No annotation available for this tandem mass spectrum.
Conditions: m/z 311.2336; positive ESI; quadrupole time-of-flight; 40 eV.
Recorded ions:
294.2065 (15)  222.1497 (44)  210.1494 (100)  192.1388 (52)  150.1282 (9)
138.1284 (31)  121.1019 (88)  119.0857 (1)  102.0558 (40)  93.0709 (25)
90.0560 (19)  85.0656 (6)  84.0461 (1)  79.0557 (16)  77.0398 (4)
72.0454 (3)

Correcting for [M+H]+, the parent compound comes out at 311.2336 - 1.0073 = 310.2263 Da.
Filtering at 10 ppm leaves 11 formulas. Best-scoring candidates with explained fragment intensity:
C10H30N8OS 0.0 ppm, 36%
C17H30N2O3 +2.2 ppm, 95%
C11H31N6O2P +5.5 ppm, 61%
C15H27FN6 -5.8 ppm, 45%
C10H27FN8O2 +7.2 ppm, 71%
Looks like C17H30N2O3 is the answer: fragments fit, +2.2 ppm, RDBE 4.
Peak-by-peak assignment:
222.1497 C13H20NO2+, loss of C4H11NO
210.1494 C12H20NO2+, loss of C5H11NO
192.1388 C12H18NO+, loss of C5H13NO2
138.1284 C9H16N+, loss of C8H15NO3
121.1019 C9H13+, loss of C8H18N2O3
102.0558 C4H8NO2+, loss of C13H23NO
93.0709 C7H9+, loss of C10H22N2O3
Possible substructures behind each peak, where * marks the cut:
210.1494 *OCCC(=O)NC1C2CCCC1CC(*)C2
192.1388 *CCC(=O)NC1C2CCCC1CC(*)C2
138.1284 *C1C2CCCC1CC(N)C2
121.1019 *C1CC2CCCC(C1)C2*
Compound: N-{3-aminobicyclo[3.3.1]nonan-9-yl}-3-(oxan-4-yloxy)propanamide. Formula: C17H30N2O3. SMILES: NC1CC2CCCC(C1)C2NC(=O)CCOC1CCOCC1.
